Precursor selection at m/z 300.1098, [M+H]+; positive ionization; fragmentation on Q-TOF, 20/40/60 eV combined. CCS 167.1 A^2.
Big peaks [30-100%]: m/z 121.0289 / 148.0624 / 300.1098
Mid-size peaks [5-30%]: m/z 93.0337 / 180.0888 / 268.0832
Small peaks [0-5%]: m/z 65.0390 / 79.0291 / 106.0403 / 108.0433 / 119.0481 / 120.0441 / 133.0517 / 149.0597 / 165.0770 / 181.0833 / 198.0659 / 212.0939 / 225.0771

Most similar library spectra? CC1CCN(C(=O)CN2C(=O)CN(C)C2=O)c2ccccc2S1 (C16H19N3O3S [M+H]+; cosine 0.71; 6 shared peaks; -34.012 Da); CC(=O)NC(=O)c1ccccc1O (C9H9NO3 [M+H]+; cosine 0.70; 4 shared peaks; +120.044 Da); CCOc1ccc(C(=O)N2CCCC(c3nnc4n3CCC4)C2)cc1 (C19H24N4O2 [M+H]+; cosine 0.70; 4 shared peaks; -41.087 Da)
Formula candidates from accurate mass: C9H16F3N5OS (-0.8 ppm), C8H19Cl2N7O (-1.0 ppm), C14H13N5O3 (+2.3 ppm), C11H20ClF2N3S (-3.1 ppm); 34 CHNOPSFCl formulas within 10 ppm
Which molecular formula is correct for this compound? C14H13N5O3
Label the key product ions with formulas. 268.0832 C13H10N5O2+, 180.0888 C7H10N5O+, 148.0624 C6H6N5+, 93.0337 C6H5O+, 65.0390 C5H5+
Determine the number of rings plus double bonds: 11
Give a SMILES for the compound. COCc1ncc(-c2noc(-c3ccccc3O)n2)c(N)n1
